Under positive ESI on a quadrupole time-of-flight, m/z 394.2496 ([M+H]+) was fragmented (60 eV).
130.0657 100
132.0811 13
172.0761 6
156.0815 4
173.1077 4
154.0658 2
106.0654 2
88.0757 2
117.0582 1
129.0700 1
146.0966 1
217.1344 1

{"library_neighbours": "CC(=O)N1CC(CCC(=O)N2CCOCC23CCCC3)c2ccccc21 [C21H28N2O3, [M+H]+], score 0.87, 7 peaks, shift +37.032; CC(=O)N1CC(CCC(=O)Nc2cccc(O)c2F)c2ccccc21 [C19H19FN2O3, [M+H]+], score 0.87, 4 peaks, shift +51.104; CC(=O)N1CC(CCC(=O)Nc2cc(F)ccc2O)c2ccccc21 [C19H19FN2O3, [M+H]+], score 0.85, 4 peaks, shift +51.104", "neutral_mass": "393.2416", "candidate_formulas": "C24H31N3O2 (+1.8 ppm), C16H36ClN7S (-4.6 ppm), C19H29F2N7 (-7.4 ppm); 36 CHNOPSFCl formulas within 10 ppm", "formula": "C24H31N3O2", "smiles": "CCN(CCNC(=O)CCC1CN(C(C)=O)c2ccccc21)c1cccc(C)c1"}
